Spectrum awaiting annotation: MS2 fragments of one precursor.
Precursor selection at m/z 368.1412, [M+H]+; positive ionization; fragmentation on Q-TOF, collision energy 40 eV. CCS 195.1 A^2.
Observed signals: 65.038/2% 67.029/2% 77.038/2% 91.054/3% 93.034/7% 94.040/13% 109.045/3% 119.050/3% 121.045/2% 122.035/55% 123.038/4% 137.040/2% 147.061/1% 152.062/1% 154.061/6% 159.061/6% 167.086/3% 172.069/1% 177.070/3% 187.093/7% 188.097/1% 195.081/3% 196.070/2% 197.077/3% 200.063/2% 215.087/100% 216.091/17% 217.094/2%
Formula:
C20H18FN3O3
Structure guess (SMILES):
COC(=O)c1ccc(NC(C)c2ccc(Oc3ccccc3)c(F)c2)nn1
